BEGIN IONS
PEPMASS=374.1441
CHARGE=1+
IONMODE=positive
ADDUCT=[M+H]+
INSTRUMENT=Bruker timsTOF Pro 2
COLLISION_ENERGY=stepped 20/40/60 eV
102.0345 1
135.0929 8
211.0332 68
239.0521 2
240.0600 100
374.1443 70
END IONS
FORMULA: C21H19N5S
SMILES: c1ccc2c(N3CCc4c(ncn4C4CC4)C3)nc(-c3ccsc3)nc2c1
